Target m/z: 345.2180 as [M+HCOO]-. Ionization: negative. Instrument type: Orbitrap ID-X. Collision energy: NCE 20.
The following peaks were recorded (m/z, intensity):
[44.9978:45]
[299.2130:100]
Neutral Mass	300.2202
Formula	C19H28N2O
Fragments	299.2130 C19H27N2O-
Groups	amide; benzene ring; indole
Smiles	CCCC(CCC)C(=O)NCCc1c[nH]c2ccc(C)cc12
